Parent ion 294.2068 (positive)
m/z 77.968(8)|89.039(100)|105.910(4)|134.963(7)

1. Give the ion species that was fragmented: [M+H]+
2. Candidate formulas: C17H27NO3 (+1.5 ppm), C12H28ClN5O (+4.4 ppm), C11H28N5O2P (+5.0 ppm); 9 CHNOPSFCl formulas within 10 ppm
3. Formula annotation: C17H27NO3
4. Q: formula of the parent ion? C17H28NO3+
5. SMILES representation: O=C(NCC(O)(C1CC1)C1CC1)C1CCOC2(CCC2)C1
6. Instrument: Bruker timsTOF Pro 2
7. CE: 40 eV
8. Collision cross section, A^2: 255.5
